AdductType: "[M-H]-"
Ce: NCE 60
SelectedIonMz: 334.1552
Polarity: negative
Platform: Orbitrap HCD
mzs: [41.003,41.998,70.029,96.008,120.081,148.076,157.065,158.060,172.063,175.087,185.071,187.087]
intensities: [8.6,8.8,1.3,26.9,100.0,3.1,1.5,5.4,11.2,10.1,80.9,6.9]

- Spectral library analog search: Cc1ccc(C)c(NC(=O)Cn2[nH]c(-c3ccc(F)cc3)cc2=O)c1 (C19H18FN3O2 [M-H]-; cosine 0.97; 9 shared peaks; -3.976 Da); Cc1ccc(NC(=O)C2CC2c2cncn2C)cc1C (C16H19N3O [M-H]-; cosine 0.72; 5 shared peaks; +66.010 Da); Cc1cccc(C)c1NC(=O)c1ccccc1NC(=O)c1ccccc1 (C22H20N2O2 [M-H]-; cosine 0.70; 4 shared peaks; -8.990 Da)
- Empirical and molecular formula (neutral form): C20H21N3O2
- Assign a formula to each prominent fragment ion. 185.071 C11H9N2O-; 175.087 C10H11N2O-; 172.063 C10H8N2O-; 120.081 C8H10N-; 41.998 CNO-
- What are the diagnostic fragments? 41.998 = cyanate
- Connectivity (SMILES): Cc1ccc(-c2cc(=O)n(CC(=O)Nc3ccc(C)c(C)c3)[nH]2)cc1
- Proposed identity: N-(3,4-DIMETHYLPHENYL)-2-[3-(4-METHYLPHENYL)-5-OXO-2,5-DIHYDRO-1H-PYRAZOL-1-YL]ACETAMIDE
